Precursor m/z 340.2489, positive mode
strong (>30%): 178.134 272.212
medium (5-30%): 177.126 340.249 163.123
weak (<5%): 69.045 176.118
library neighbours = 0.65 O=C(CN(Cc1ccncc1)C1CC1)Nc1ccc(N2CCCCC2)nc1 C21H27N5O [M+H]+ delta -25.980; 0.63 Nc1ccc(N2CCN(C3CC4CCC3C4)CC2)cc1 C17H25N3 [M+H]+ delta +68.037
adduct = [M+H]+
formula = C20H29N5
fragments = 272.212 C17H26N3+; 178.134 C10H16N3+; 177.126 C10H15N3+
smiles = c1cc(CNC(c2ncc[nH]2)C2CCCCC2)cc(N2CCCC2)n1
instrument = Orbitrap ID-X
collision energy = 20% (normalized)
